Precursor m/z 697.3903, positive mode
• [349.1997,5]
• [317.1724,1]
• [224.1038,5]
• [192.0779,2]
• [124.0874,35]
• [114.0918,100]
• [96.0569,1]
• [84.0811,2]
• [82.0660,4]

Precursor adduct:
[2M+H]+
If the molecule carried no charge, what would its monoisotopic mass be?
348.1910
Composition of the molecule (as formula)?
C16H24N6O3
Which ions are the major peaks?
224.1038 C10H14N3O3+, 124.0874 C6H10N3+, 114.0918 C6H12NO+, 82.0660 C5H8N+
Groups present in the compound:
amide; methoxy; tertiary amine; pyrrolidine
What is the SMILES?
CCn1nc(C)c(CNC(=O)c2coc(CN3CCC(OC)C3)n2)n1
Which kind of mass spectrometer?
Bruker timsTOF Pro 2
Energy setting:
60 eV
Collision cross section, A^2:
248.6
